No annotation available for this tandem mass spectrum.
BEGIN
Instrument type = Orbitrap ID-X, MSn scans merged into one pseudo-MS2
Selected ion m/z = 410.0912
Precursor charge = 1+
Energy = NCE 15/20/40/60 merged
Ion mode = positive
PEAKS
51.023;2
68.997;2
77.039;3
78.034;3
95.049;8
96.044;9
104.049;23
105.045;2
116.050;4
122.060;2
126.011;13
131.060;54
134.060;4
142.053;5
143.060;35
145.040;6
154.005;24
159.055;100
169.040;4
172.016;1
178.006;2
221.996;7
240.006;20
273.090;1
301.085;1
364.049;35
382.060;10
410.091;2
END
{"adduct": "[M+H]+", "neutral_mass": "409.0829", "fragments": "364.049 C19H11ClN3O3+, 131.060 C8H7N2+, 104.049 C7H6N+", "formula": "C21H16ClN3O4", "rdbe": "15", "smiles": "C1=Nc2ncccc2C1=Cc1oc(Nc2ccccc2Cl)c(C(=O)OCC)c1O", "name": "Cdc7-IN-1"}
